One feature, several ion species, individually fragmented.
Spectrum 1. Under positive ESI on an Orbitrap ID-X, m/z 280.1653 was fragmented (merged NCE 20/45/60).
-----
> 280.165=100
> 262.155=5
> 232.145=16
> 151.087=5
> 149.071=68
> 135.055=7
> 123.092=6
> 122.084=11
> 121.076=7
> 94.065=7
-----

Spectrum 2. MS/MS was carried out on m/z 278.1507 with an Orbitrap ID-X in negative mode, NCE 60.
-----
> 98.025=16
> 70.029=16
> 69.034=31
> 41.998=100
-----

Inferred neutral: 279.1580 from 280.1653 as [M+H]+; 279.1580 from 278.1507 as [M-H]-
1. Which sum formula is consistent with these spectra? C14H21N3O3
2. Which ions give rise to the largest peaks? from the [M-H]- precursor, 98.025 C4H4NO2-; 70.029 C3H4NO-; 69.034 C4H5O-; 41.998 CNO-
3. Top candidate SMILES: CN(C)c1ccc(C(=O)NCC2(O)CCOCC2)cn1
